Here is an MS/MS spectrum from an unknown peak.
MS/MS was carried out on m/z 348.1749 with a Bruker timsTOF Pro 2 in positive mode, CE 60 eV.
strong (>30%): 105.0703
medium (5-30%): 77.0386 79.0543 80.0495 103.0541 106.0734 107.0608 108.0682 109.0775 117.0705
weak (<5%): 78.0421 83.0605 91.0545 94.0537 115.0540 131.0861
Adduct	[M+H]+
Neutral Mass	347.1667
Precursor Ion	C18H26N3O2S+
Fragments	117.0705 C9H9+, 109.0775 C6H9N2+, 108.0682 C6H8N2+, 107.0608 C6H7N2+, 105.0703 C8H9+, 103.0541 C8H7+, 79.0543 C6H7+, 77.0386 C6H5+
Diagnostic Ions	91.0545 = benzyl/tropylium, 77.0386 = phenyl
Formula	C18H25N3O2S
Rdbe	8
Groups	tertiary amine; benzene ring; pyrazole
Smiles	Cc1ccc(CCCN2CCS(=O)(=O)CC2c2cnn(C)c2)cc1
Name	3-(1-methyl-1H-pyrazol-4-yl)-4-[3-(4-methylphenyl)propyl]-1lambda6-thiomorpholine-1,1-dione
